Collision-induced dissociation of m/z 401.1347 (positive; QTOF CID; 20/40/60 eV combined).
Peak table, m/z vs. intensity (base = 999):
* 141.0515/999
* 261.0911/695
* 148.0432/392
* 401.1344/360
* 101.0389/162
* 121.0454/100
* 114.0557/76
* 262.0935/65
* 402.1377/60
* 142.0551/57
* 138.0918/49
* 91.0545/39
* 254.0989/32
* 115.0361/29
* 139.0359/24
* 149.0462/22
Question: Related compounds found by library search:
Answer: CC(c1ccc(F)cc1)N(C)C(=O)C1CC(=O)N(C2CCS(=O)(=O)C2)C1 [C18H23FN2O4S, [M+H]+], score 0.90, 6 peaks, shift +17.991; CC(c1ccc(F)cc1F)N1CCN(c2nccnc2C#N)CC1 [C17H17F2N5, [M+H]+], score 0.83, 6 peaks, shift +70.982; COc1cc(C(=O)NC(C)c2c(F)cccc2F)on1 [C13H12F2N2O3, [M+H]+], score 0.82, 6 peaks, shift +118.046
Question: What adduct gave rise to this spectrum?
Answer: [M+H]+
Question: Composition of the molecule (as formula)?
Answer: C18H22F2N2O4S
Question: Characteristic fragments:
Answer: 91.0545 = benzyl/tropylium
Question: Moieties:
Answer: amide, lactam, sulfone, benzene ring, aryl fluoride
Question: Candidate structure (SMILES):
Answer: CC(c1ccc(F)c(F)c1)N(C)C(=O)C1CC(=O)N(C2CCS(=O)(=O)C2)C1
